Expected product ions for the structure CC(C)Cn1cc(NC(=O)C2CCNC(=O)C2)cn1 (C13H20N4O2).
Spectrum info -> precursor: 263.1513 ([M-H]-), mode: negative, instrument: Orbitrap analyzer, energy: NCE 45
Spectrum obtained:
**+++ >30%** 41.9981 124.0399 126.0355 219.1004
**++ 5-30%** 96.0452 108.0197 263.1503
